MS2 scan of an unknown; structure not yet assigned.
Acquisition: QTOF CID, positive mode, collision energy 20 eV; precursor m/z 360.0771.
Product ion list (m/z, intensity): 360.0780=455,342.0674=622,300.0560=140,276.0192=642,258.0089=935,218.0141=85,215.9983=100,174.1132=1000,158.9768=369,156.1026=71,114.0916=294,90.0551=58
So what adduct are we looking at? [M+H]+. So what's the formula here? C16H19Cl2NO4. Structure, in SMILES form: O=C(O)CCN(C(=O)Cc1c(Cl)cccc1Cl)C1CCOCC1. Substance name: 3-[2-(2,6-dichlorophenyl)-N-(oxan-4-yl)acetamido]propanoic acid.
